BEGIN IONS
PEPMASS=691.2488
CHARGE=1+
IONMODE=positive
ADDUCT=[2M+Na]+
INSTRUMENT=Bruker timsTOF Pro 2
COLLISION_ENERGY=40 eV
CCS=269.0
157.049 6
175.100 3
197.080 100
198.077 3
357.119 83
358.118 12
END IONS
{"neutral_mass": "334.1291", "precursor_ion": "C32H28N16NaO2+", "formula": "C16H14N8O", "rdbe": "14", "smiles": "O=C(NCc1nncn1-c1ccccc1)Nc1nc2ccccn2n1"}
